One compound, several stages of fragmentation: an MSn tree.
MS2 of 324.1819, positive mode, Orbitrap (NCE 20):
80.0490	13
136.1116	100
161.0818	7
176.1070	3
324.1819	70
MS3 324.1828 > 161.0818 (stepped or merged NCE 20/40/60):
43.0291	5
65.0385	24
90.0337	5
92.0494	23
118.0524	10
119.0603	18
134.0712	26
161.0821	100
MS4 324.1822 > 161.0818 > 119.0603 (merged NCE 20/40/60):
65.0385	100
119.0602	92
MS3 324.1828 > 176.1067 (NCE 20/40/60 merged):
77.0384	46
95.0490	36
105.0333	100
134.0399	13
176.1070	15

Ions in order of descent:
C18H22N5O+ -(C10H13NO)-> C8H9N4+ -(CH2N2)-> C7H7N2+
{"adduct": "[M+H]+", "formula": "C18H21N5O", "smiles": "CC(C)CC(C(=O)Nc1cccc(-c2ncn[nH]2)c1)n1cccc1"}
